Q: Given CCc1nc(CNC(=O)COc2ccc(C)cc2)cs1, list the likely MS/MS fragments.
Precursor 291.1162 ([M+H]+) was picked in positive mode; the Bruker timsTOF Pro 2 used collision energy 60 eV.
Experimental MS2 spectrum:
70.996: 100; 77.039: 12 "C6H5+"; 86.007: 5 "C3H4NS+"; 91.055: 79 "C7H7+"; 93.070: 4 "C7H9+"; 97.077: 10; 97.983: 5; 114.037: 8 "C5H8NS+"; 121.065: 3 "C8H9O+"; 126.038: 60 "C6H8NS+"; 140.054: 4; 141.049: 19 "C6H9N2S+"; 145.065: 5
CCS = 172.2
